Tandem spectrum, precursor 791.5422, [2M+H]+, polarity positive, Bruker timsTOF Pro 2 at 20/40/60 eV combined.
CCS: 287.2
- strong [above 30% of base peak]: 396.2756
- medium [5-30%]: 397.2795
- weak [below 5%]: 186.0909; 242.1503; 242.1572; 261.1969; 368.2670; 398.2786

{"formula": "C23H33N5O", "fragments": "396.2756 C23H34N5O+", "smiles": "CCCc1c(C(=O)N2CC3CCC(N)C3C2)nnn1-c1ccc(C(C)(C)C)cc1"}
